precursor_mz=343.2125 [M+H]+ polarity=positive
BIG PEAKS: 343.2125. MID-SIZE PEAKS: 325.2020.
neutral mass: 342.2056
formula: C19H26N4O2
fragments: 325.2020 C19H25N4O+
neutral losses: H2O (water) to 325.2020
groups: amide; alcohol; pyridine; pyrazole
name: rac-3-(2,6-dimethylpyridin-4-yl)-N-[(1R,2R)-2-hydroxy-4-[(1H-pyrazol-1-yl)methyl]cyclopentyl]propanamide
smiles: Cc1cc(CCC(=O)NC2CC(Cn3cccn3)CC2O)cc(C)n1
instrument: Orbitrap ID-X
collision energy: NCE 20%
